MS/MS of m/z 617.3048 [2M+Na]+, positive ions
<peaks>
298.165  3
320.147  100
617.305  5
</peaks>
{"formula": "C15H23NO5", "fragments": "320.147 C15H23NNaO5+", "instrument": "Bruker timsTOF Pro 2", "collision_energy": "20 eV", "ccs": "236.0"}
